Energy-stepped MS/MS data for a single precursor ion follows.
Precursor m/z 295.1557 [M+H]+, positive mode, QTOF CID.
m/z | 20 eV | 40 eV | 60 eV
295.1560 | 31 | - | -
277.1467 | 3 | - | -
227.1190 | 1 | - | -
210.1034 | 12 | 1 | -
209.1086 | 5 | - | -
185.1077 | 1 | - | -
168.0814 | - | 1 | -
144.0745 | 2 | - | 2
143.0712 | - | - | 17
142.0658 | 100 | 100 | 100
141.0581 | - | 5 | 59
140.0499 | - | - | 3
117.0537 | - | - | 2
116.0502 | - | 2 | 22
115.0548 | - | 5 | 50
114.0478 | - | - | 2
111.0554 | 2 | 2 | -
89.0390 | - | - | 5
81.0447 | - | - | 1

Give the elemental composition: C17H18N4O
Structure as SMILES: OC1CC(NCc2ccc3ncccc3c2)C1n1cccn1
